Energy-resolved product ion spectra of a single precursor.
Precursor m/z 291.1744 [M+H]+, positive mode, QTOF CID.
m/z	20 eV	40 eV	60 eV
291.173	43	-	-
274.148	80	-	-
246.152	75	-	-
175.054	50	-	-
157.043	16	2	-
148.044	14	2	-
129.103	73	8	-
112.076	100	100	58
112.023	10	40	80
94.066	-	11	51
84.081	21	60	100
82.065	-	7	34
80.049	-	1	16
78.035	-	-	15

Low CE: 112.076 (C6H10NO+) most intense. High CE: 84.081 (C5H10N+) most intense.
1. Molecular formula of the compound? C13H26N2O3S
2. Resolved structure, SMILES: CC(C)C(C)(C)CS(=O)(=O)N1CCC(C(N)=O)CC1
